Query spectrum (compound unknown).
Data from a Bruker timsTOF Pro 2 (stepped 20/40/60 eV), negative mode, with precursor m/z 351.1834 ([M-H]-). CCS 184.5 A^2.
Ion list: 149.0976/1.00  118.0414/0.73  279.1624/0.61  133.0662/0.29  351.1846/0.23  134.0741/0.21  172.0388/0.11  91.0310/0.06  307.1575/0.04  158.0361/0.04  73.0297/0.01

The [M-H]- assignment implies a neutral mass of 351.1834 + 1.0073 = 352.1907 Da.
formula_candidates=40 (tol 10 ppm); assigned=C20H24N4O2; error=+2.1 ppm; rdbe=11
Peak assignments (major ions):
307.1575 C18H19N4O-, loss of C2H4O
279.1624 C17H19N4-, loss of C3H4O2
158.0361 C8H4N3O-, loss of C12H19NO
149.0976 C10H13O-, loss of C10H10N4O
134.0741 C7H8N3-, loss of C13H15NO2
133.0662 C9H9O-, loss of C11H14N4O
118.0414 C6H4N3-, loss of C14H19NO2
Candidate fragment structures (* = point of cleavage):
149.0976 *Oc1cccc(C(C)(C)C)c1
134.0741 *Cc1nnc2ccccn12
118.0414 *c1nnc2ccccn12
Identified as CC(Oc1cccc(C(C)(C)C)c1)C(=O)NCc1nnc2ccccn12 (molecular formula C20H24N4O2).
